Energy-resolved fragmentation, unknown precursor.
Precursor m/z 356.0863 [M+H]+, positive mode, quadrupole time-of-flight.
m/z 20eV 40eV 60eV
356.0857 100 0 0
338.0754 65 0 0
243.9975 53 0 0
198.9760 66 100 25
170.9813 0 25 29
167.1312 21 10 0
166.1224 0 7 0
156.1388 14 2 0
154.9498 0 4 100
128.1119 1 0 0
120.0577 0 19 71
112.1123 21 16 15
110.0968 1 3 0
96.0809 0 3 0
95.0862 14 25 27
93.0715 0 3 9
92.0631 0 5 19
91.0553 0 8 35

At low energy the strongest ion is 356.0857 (C16H23BrNO3+), but at high energy 154.9498 (C6H4Br+) outgrows it.
What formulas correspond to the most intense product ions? 338.0754 C16H21BrNO2+; 243.9975 C9H11BrNO2+; 198.9760 C8H8BrO+; 170.9813 C7H8Br+; 167.1312 C10H17NO+; 156.1388 C9H18NO+; 154.9498 C6H4Br+; 120.0577 C8H8O+
Neutral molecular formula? C16H22BrNO3
Structure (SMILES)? CC(Oc1ccc(Br)cc1)C(=O)NC1CCCCC1CO
